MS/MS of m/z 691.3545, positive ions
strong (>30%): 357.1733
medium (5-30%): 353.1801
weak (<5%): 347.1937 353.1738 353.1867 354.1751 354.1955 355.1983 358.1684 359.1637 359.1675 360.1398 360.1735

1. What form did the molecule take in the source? [2M+Na]+
2. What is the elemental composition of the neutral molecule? C17H26N4OS
3. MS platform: Bruker timsTOF Pro 2
4. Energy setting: 20 eV
5. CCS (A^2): 258.6
